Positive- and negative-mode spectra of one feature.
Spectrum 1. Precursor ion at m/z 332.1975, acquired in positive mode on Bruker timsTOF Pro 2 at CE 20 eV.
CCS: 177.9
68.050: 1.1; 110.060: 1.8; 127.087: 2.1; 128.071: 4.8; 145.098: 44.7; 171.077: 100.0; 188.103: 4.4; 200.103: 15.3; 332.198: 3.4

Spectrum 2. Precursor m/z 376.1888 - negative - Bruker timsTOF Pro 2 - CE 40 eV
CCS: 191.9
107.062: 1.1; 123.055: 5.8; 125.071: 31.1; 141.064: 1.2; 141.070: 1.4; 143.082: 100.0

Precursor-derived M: 331.1902 from 332.1975 as [M+H]+, 331.1906 from 376.1888 as [M+HCOO]-.
{"formula": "C18H25N3O3", "fragments": "from the [M+H]+ precursor, 200.103 C8H14N3O3+; 188.103 C7H14N3O3+; 171.077 C7H11N2O3+; 145.098 C6H13N2O2+; 128.071 C6H10NO2+", "smiles": "NC(=O)CC1CN(C(=O)NCCC2(c3ccccc3)CC2)CC1O"}
